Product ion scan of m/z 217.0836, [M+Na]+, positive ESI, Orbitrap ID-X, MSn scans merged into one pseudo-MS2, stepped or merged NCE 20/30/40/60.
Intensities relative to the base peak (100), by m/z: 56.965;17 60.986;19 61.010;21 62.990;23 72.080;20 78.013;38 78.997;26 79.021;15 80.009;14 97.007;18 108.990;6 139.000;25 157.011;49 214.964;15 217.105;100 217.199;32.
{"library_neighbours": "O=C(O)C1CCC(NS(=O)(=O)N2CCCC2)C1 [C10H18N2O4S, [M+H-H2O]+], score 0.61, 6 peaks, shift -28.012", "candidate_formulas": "C11H14O3 (+0.4 ppm), C9H16F2S (+1.6 ppm), C6H15ClN4O (+4.8 ppm)", "formula": "C11H14O3", "smiles": "CCC=Cc1c(OC)cc(=O)oc1C"}
